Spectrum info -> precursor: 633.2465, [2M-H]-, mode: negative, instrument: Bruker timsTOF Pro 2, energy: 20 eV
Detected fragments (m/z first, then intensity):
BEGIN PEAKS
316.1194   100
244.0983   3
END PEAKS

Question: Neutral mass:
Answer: 317.1263
Question: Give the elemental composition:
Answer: C17H19NO5
Question: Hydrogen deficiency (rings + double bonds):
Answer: 9
Question: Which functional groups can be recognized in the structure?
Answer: carboxylic acid, amide, benzene ring, furan
Question: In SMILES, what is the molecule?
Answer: O=C(O)CCN(C(=O)c1coc2ccccc12)C1CCOCC1
Question: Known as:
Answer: 3-[1-(1-benzofuran-3-yl)-N-(oxan-4-yl)formamido]propanoic acid
